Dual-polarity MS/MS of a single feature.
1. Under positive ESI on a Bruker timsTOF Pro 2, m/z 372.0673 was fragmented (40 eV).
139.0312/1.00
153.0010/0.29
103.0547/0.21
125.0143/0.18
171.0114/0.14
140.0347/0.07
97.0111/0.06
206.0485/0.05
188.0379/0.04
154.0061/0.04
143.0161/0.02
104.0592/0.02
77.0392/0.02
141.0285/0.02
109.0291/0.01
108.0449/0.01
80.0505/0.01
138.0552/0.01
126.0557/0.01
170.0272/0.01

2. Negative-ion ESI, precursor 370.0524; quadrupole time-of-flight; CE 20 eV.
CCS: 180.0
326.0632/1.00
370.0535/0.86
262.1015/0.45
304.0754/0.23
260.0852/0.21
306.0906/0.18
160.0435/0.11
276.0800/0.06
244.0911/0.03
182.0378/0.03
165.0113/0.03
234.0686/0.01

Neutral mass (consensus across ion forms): 371.0600 from 372.0673 as [M+H]+; 371.0597 from 370.0524 as [M-H]-
Question: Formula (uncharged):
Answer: C16H18ClNO5S
Question: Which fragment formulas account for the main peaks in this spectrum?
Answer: from the [M-H]- precursor, 326.0632 C15H17ClNO3S-, 306.0906 C16H17ClNO3-, 304.0754 C16H15ClNO3-, 262.1015 C15H17ClNO-, 260.0852 C15H15ClNO-
Question: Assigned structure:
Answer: c1(CCC(=O)N2CC3(C2)C(C(=O)O)CCS3(=O)=O)ccccc1Cl
